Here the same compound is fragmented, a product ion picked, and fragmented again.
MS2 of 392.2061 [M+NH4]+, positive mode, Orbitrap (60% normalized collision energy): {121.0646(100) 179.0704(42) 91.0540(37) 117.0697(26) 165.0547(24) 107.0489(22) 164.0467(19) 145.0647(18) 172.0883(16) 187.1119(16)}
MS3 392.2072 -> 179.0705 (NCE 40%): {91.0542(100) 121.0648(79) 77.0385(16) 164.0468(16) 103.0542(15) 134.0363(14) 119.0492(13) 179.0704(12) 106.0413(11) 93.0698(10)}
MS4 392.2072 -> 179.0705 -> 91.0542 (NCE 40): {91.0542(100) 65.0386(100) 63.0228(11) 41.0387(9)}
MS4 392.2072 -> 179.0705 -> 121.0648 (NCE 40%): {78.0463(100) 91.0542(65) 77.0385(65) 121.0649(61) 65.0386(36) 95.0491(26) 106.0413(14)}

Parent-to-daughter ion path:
C21H30NO6+ -(C11H19NO3)-> C10H11O3+ -(C3H4O3)-> C7H7+
C21H30NO6+ -(C11H19NO3)-> C10H11O3+ -(C2H2O2)-> C8H9O+
1. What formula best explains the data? C21H26O6
2. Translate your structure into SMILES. O(CC(O)C(C)(C)O)c1ccc(CCc2cc(OC)c3c(c2)OCO3)cc1
